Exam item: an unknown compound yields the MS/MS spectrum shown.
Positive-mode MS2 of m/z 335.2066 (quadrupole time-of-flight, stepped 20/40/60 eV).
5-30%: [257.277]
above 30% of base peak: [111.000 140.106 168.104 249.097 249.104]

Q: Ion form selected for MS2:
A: [M+H]+
Q: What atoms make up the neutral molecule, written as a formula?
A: C17H26N4O3
Q: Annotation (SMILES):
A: CC(C)C(C(=O)Nc1cc(C2CCOCC2)[nH]n1)N1CCCC1=O
